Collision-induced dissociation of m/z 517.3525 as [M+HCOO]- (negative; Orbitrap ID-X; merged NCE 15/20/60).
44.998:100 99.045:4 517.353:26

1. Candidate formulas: C21H47F3N6S (+1.7 ppm), C30H48O4 (-2.0 ppm), C23H45F5N4 (-4.5 ppm); 20 CHNOPSFCl formulas within 5 ppm
2. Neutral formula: C30H48O4
3. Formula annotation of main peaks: 99.045 C5H7O2-
4. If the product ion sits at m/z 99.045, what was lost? C26H42O4
5. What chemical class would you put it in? Prenol lipids
6. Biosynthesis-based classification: Terpenoids > Triterpenoids
7. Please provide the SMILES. CC1(C)CCC2(CO)C(=C3C=CC4C5(C)CCC(O)C(C)(CO)C5CCC4(C)C3(C)CC2O)C1
8. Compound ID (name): Saikogenin A
9. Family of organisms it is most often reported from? Apiaceae
